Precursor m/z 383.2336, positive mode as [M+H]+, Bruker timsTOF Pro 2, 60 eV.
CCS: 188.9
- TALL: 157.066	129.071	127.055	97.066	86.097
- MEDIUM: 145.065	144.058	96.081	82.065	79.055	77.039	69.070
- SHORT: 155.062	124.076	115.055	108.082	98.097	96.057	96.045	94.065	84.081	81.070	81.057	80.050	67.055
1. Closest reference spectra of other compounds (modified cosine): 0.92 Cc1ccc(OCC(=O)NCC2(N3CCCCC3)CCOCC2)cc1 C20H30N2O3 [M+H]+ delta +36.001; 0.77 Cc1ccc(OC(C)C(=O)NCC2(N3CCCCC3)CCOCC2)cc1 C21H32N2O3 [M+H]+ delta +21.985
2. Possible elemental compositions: C16H30N8OS (0.0 ppm), C14H32FN6O3P (+1.5 ppm), C23H30N2O3 (+1.8 ppm), C13H28F6N6 (-4.3 ppm), C12H30N8O6 (-6.6 ppm); 47 CHNOPSFCl formulas within 10 ppm
3. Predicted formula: C23H30N2O3
4. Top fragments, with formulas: 157.066 C11H9O+, 129.071 C10H9+, 127.055 C10H7+, 97.066 C6H9O+, 86.097 C5H12N+
5. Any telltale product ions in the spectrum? 77.039 = phenyl
6. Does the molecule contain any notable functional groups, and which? amide; tertiary amine; benzene ring; piperidine
7. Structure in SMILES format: O=C(COc1ccc2ccccc2c1)NCC1(N2CCCCC2)CCOCC1
